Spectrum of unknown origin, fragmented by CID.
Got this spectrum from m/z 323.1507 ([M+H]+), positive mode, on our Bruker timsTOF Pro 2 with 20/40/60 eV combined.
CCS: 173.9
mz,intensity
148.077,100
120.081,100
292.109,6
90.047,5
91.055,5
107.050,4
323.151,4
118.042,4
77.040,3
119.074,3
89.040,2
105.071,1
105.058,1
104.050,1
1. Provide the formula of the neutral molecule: C18H18N4O2
2. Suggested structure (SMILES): CNC(=O)c1ccc(CN(C)c2nc(-c3ccccc3)no2)cc1
